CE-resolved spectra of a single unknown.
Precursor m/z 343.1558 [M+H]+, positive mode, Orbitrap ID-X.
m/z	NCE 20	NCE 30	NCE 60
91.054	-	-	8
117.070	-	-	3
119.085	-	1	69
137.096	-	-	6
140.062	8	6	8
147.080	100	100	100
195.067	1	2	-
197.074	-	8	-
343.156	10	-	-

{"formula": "C18H19FN4O2", "smiles": "Cc1cc(C)c(C(=O)N2CCN(c3ncc(F)cn3)C(=O)C2)c(C)c1"}
